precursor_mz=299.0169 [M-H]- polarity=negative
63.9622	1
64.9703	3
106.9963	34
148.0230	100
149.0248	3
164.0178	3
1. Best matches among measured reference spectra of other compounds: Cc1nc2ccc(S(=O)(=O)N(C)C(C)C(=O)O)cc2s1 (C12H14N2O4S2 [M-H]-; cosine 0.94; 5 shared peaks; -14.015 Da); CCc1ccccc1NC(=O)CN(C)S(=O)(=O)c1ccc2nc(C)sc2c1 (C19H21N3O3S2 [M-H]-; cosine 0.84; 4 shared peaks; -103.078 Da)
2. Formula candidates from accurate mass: C11H12N2O4S2 (+1.1 ppm), C9H13ClO9 (-2.1 ppm), C19H5FO3 (+6.3 ppm); 74 CHNOPSFCl formulas within 10 ppm
3. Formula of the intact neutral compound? C11H12N2O4S2
4. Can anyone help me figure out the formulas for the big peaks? 148.0230 C8H6NS-; 64.9703 HO2S-
5. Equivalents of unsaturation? 7
6. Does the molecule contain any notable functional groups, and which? carboxylic acid, sulfonamide, benzene ring, thiazole
7. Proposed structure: C(C(=O)O)N(C)S(=O)(=O)c1ccc2nc(C)sc2c1
8. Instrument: Bruker timsTOF Pro 2
9. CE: 60 eV
10. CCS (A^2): 167.6
